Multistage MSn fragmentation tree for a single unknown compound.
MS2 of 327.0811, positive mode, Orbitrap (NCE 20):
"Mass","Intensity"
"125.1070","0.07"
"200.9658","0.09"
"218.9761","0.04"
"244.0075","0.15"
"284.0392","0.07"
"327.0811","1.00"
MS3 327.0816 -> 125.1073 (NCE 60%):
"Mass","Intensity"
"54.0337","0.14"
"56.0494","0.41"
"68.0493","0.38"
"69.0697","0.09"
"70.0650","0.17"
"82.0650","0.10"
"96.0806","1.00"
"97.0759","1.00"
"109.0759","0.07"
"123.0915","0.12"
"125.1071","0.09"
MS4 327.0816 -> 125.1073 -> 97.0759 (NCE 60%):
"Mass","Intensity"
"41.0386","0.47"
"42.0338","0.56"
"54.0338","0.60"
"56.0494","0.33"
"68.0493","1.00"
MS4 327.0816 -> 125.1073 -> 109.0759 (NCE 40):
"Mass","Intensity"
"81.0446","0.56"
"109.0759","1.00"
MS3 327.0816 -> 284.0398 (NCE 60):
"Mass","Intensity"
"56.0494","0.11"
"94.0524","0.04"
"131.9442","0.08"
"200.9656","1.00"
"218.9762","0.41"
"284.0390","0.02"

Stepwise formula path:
C13H20BrN4O+ -(C6H7BrN2O)-> C7H13N2+ -(C2H4)-> C5H9N2+
C13H20BrN4O+ -(C6H7BrN2O)-> C7H13N2+ -(CH4)-> C6H9N2+
C13H20BrN4O+ -(C2H5N)-> C11H15BrN3O+
Which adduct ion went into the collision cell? [M+H]+
Formula: C13H19BrN4O
Please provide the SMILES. Cc1c(Br)c(C(=O)N2CCN3CCCC3C2)nn1C
Structure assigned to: 2-[(4-bromo-1,5-dimethyl-1H-pyrazol-3-yl)carbonyl]octahydropyrrolo[1,2-a]pyrazine
